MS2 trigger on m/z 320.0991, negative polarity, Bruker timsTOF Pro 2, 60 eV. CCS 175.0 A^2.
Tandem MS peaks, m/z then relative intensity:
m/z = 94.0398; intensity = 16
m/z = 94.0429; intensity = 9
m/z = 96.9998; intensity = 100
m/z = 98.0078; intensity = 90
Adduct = [M-H]-
Candidate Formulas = C14H16FN5OS (+1.3 ppm), C11H17F2N5O2S (-2.3 ppm), C13H18ClF2N3O2 (+2.5 ppm), C11H20FN5OS2 (-9.2 ppm); 51 CHNOPSFCl formulas within 10 ppm
Formula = C14H16FN5OS
Fragments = 94.0398 C4H4N3-
Smiles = O=C(NCC1CC(F)CN1c1cccnn1)Nc1ccsc1
